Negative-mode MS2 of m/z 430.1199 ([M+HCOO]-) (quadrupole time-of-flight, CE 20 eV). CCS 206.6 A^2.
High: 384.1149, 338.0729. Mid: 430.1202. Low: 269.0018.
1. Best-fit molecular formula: C19H25Cl2NO3
2. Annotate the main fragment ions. 384.1149 C19H24Cl2NO3-; 338.0729 C17H18Cl2NO2-
3. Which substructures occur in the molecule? amide, alcohol, benzene ring, aryl chloride
4. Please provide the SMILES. CCOC1CC(O)(CNC(=O)C2CC2c2cccc(Cl)c2Cl)C1(C)C
